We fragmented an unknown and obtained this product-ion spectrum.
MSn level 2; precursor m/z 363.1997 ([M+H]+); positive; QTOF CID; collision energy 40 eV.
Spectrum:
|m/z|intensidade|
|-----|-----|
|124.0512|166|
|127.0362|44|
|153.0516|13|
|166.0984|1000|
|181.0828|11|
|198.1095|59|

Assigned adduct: [M+H]+. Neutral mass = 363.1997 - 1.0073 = 362.1924 Da.
Taking C19H24F2N4O from the 48 candidates at 10 ppm (+1.7 ppm error, RDBE 9).
Formulas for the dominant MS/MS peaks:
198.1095 C11H14F2N+, loss of C8H11N3O
166.0984 C8H12N3O+, loss of C11H13F2N
127.0362 C7H5F2+, loss of C12H20N4O
124.0512 C5H6N3O+, loss of C14H19F2N
For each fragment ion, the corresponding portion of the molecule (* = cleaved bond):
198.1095 *N1CCCC(c2cc(F)ccc2F)C1
166.0984 *C(=O)Nc1cc(CCC)nn1C
127.0362 *C(*)c1cc(F)ccc1F
124.0512 *C(=O)Nc1cc(*)nn1C
Hence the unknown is CCCc1cc(NC(=O)N2CCCC(c3cc(F)ccc3F)C2)n(C)n1, corresponding to C19H24F2N4O.
